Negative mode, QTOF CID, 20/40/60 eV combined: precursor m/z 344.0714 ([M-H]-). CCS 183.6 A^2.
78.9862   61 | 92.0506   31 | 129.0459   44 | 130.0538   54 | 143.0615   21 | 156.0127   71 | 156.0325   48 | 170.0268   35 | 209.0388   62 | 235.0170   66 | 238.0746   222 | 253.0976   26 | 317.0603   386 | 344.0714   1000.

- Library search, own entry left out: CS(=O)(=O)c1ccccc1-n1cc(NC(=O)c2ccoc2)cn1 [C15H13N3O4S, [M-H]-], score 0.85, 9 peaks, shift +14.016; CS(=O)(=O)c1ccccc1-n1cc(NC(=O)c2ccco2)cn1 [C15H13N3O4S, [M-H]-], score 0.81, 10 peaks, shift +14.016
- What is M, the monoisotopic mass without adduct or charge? 345.0783
- Based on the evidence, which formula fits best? C16H15N3O4S
- Fragment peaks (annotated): 235.0170 C10H7N2O3S-; 209.0388 C9H9N2O2S-; 78.9862 CH3O2S-
- What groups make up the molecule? amide, sulfone, benzene ring, furan, pyrazole
- Output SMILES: Cc1occc1C(=O)Nc1cnn(-c2ccccc2S(C)(=O)=O)c1
